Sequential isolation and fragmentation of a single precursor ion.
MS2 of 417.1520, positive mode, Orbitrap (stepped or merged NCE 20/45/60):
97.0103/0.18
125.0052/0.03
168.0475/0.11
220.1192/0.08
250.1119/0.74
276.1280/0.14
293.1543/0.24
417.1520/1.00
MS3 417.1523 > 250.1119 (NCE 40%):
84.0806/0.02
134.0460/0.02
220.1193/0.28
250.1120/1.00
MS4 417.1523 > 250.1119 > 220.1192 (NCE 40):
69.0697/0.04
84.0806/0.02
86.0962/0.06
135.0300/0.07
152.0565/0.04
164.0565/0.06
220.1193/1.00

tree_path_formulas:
C19H25N6OS2+ -(C8H9NOS)-> C11H16N5S+
- What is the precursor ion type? [M+H]+
- What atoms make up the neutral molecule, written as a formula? C19H24N6OS2
- Identify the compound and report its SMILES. CSc1nc(N2CCCCC2)c2cnn(CCNC(=O)Cc3cccs3)c2n1
